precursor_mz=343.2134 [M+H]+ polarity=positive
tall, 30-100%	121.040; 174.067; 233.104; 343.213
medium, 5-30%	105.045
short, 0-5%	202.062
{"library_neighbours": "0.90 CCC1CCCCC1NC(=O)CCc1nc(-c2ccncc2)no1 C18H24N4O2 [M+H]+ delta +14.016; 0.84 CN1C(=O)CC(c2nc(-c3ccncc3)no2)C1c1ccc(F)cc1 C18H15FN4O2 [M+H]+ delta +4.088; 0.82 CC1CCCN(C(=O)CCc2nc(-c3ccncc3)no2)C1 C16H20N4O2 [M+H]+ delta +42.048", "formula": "C19H26N4O2", "smiles": "CN(C(=O)CCc1nc(-c2ccncc2)no1)C1CCCCCCC1", "instrument": "Bruker timsTOF Pro 2", "collision_energy": "40 eV", "ccs": "198.8"}
